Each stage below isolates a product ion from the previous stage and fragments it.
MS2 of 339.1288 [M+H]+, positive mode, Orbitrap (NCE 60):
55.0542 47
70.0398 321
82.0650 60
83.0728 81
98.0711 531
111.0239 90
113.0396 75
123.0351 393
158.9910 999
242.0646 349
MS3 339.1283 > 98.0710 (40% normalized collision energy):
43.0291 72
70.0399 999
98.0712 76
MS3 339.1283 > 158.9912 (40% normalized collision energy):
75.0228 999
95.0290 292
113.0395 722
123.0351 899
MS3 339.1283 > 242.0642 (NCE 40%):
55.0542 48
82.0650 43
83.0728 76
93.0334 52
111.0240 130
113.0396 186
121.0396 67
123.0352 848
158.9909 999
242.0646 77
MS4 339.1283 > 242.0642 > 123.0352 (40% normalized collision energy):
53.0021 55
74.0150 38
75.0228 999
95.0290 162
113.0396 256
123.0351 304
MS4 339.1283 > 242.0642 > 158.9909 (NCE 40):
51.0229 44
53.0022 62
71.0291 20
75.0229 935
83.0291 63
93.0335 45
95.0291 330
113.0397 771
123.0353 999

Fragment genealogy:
C15H20FN4O2S+ -(C11H12FNO2S)-> C4H8N3+
C15H20FN4O2S+ -(C9H16N4)-> C6H4FO2S+
C15H20FN4O2S+ -(C4H7N3)-> C11H13FNO2S+ -(C8H4F)-> C3H9NO2S+
C15H20FN4O2S+ -(C4H7N3)-> C11H13FNO2S+ -(C5H9N)-> C6H4FO2S+
Elemental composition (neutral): C15H19FN4O2S. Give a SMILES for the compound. CCn1cnnc1C1CCCCN1S(=O)(=O)c1ccccc1F. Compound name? 2-(4-ETHYL-4H-1,2,4-TRIAZOL-3-YL)-1-(2-FLUOROBENZENESULFONYL)PIPERIDINE.
